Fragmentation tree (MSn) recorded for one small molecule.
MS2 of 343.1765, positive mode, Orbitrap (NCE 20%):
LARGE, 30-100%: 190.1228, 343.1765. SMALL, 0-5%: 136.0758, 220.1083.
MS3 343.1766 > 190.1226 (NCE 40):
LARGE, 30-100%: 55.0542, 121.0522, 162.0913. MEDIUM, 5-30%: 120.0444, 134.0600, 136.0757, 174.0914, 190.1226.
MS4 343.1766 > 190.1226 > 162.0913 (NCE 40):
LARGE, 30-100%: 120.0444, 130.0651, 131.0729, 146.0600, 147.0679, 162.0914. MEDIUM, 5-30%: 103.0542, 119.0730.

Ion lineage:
C18H23N4O3+ -(C6H7N3O2)-> C12H16NO+ -(C2H4)-> C10H12NO+
- Which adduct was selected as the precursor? [M+H]+
- Determine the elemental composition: C18H22N4O3
- Top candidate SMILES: COc1ccccc1N1CCC(NC(=O)c2ccc(=O)n(C)n2)CC1
